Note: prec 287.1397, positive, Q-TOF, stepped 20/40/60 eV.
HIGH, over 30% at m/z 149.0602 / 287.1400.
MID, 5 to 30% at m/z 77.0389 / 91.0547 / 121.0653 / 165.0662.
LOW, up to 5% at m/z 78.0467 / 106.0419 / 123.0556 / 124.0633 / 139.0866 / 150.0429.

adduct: [M+H]+
formula: C16H18N2O3
fragments: 165.0662 C8H9N2O2+, 150.0429 C7H6N2O2+, 149.0602 C9H9O2+, 123.0556 C6H7N2O+, 121.0653 C8H9O+, 91.0547 C7H7+, 78.0467 C6H6+, 77.0389 C6H5+
smiles: COc1ccc(C(=O)Nc2ccc(OC)nc2C)c(C)c1
